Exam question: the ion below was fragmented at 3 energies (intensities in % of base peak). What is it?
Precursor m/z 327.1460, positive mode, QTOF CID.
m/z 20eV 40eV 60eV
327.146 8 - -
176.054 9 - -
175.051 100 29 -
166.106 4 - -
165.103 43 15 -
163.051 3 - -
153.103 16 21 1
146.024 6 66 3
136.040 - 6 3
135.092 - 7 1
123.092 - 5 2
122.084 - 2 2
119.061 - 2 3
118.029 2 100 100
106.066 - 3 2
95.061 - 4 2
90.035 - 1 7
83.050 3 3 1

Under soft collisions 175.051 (C9H7N2O2+) leads; under hard collisions 118.029 (C7H4NO+) leads.
How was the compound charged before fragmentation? [M+H]+. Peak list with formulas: 175.051 C9H7N2O2+; 165.103 C9H13N2O+; 153.103 C8H13N2O+; 146.024 C8H4NO2+; 118.029 C7H4NO+. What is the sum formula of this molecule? C17H18N4O3. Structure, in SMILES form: Cn1nccc1C1OCCC1CNC(=O)c1nccc2occc12.
